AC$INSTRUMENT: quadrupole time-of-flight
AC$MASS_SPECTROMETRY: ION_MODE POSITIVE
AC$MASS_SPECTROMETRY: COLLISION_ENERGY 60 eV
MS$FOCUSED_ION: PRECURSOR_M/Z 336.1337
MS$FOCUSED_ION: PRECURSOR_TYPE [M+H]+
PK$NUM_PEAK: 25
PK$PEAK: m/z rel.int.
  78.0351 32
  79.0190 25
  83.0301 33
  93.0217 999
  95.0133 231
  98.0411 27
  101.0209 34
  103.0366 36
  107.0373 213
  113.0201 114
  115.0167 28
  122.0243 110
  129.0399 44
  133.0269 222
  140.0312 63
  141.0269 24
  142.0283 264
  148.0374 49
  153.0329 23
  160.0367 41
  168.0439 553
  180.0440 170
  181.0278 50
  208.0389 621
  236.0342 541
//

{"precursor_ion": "C14H18F4N3O2+", "formula": "C14H17F4N3O2", "groups": "amide; tertiary amine; pyridine; piperazine", "smiles": "C(F)(F)(COc1ccc(C(=O)N2CCN(C)CC2)cn1)C(F)F"}
